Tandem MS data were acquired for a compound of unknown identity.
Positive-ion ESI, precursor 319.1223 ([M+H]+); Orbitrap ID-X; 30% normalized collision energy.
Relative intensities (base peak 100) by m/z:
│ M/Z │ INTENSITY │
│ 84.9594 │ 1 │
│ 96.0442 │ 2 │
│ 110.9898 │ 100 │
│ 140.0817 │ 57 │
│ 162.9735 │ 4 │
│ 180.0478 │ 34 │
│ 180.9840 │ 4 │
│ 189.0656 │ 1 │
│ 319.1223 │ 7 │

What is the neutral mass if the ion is [M+H]+? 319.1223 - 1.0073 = 318.1150 Da.
Even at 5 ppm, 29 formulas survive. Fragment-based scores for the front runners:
C15H18N4O2S -0.1 ppm, 96%
C9H24Cl2N6S -3.1 ppm, 68%
C12H19FN4O3S -3.7 ppm, 97%
Equal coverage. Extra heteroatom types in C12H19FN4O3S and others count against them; C15H18N4O2S stands (-0.1 ppm, RDBE 9).
Subformula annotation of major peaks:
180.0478 C9H10NOS+, loss of C6H9N3O
140.0817 C6H10N3O+, loss of C9H9NOS
110.9898 C5H3OS+, loss of C10H16N4O
Fragment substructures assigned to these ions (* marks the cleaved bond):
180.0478 *C1CCN(C(=O)c2cccs2)C1
140.0817 *Oc1cncc(N(C)C)n1
110.9898 *C(=O)c1cccs1
Pretty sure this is CN(C)c1cncc(OC2CCN(C(=O)c3cccs3)C2)n1 - formula checks out as C15H18N4O2S.
